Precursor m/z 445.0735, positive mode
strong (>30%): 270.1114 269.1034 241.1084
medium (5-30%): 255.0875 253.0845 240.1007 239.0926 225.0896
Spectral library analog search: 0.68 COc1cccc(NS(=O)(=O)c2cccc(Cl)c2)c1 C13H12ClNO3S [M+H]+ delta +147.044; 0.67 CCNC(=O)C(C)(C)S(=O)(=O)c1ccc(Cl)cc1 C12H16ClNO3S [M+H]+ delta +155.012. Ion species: [M+H]+. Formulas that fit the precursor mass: C10H21Cl2F3N8S2 (+0.6 ppm), C20H17ClN4O4S (+0.7 ppm), C15H12ClF3N8O3 (-2.4 ppm), C16H24ClF2N2O2PS2 (-2.5 ppm), C26H12N4O2S (-4.2 ppm); 193 CHNOPSFCl formulas within 5 ppm. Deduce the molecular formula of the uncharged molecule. C20H17ClN4O4S. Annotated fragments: 269.1034 C14H13N4O2+; 255.0875 C13H11N4O2+; 241.1084 C13H13N4O+; 239.0926 C13H11N4O+. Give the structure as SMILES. COc1ccc2nc(-c3ccc(OC)c(NS(=O)(=O)c4ccccc4Cl)c3)cn2n1. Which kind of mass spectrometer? Orbitrap ID-X. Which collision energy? NCE 45%.
